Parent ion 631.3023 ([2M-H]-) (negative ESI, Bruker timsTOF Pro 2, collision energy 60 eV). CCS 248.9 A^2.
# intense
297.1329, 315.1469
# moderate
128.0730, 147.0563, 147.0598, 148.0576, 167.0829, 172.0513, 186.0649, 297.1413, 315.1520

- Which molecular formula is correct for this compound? C16H20N4O3
- Write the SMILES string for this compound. CNC(=O)C1(NC(=O)c2ccc3[nH]c(=O)n(C)c3c2)CCCC1
